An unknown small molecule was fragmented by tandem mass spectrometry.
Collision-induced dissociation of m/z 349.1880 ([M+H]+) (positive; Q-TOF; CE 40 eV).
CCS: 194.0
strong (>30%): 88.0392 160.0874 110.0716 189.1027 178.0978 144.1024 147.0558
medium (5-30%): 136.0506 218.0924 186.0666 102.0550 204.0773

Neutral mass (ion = [M+H]+): 349.1880 - 1.0073 = 348.1807 Da.
Tolerance 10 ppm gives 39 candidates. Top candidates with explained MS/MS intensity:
C17H24N4O4 +2.8 ppm, 100%
C15H21FN8O -4.3 ppm, 67%
C10H21FN10O3 +7.2 ppm, 74%
C12H22F2N8O2 -7.6 ppm, 71%
Preferred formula C17H24N4O4 -- +2.8 ppm, RDBE 8, strongest fragment support.
Peak-by-peak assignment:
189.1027 C11H13N2O+, loss of C6H12N2O3
178.0978 C9H12N3O+, loss of C8H13NO3
160.0874 C9H10N3+, loss of C8H15NO4
110.0716 C5H8N3+, loss of C12H17NO4
88.0392 C3H6NO2+, loss of C14H19N3O2
Portions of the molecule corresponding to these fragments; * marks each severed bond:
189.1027 *c1ccc(NC(=O)C(*)CC(C)C)cn1
178.0978 *Nc1ccc(NC(=O)C2CC2)nc1
110.0716 *Nc1ccc(N*)nc1
88.0392 *C(*)NC(=O)OC
Compound: COC(=O)NC(CC(C)C)C(=O)Nc1ccc(NC(=O)C2CC2)nc1; Formula: C17H24N4O4
